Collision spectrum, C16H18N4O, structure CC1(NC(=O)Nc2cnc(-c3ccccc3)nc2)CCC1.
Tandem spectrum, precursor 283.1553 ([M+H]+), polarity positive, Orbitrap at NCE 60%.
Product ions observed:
**MAJOR (above 30% of base peak)** 145.0762, 172.0872, 198.0665
**MODERATE (5-30%)** 104.0495, 120.0194, 143.0606, 171.0556
**MINOR (below 5%)** 42.0339, 69.0447, 91.0543, 93.0084, 116.0496, 118.0652, 128.0496, 155.0606, 170.0716
